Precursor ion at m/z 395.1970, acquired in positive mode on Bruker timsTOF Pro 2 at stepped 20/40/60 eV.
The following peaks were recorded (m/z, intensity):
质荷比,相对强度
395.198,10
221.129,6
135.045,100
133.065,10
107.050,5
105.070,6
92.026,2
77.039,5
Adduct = [M+H]+
Neutral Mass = 394.1893
Precursor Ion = C23H27N2O4+
Fragments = 221.129 C12H17N2O2+, 135.045 C8H7O2+, 133.065 C9H9O+, 107.050 C7H7O+, 105.070 C8H9+
Diagnostic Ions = 135.045 = methylenedioxybenzyl or methoxybenzoyl, 77.039 = phenyl
Formula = C23H26N2O4
Rdbe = 12
Groups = amide, methoxy, benzene ring, piperazine
Smiles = COc1ccc(C(=O)N2CCN(C(=O)CC3CCOc4ccccc43)CC2)cc1
